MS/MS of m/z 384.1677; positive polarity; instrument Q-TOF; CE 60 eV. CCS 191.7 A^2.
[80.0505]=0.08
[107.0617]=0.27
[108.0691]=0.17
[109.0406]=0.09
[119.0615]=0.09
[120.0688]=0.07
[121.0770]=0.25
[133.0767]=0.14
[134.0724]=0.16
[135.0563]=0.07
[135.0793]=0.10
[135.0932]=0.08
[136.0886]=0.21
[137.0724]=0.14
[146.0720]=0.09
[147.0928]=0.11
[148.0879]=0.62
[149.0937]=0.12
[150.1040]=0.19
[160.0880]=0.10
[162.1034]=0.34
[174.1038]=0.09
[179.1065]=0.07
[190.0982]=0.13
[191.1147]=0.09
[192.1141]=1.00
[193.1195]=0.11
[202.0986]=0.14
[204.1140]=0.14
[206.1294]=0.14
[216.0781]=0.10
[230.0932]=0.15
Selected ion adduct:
[M+H]+
So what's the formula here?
C19H21N5O4
Give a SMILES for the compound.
CN(C(=O)CCc1nc(-c2ccoc2)no1)c1ccc(N2CCOCC2)nc1
